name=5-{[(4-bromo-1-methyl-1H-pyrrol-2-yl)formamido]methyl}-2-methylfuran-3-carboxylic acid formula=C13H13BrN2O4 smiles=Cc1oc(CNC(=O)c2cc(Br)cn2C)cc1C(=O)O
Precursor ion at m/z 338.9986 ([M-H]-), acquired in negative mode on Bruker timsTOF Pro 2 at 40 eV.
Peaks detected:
# big peaks (>30%)
78.919 [Br-], 108.046 [C6H6NO-], 143.945 [C4H3BrN-], 157.962 [C5H5BrN-], 238.983
# mid-size peaks (5-30%)
94.030 [C5H4NO-], 110.061 [C6H8NO-], 136.040 [C7H6NO2-], 199.971 [C7H7BrNO-]
# small peaks (<5%)
81.034 [C5H5O-], 93.034 [C6H5O-], 182.955 [C6H4BrN2-], 183.947, 213.989, 240.005, 295.005 [C12H12BrN2O2-]
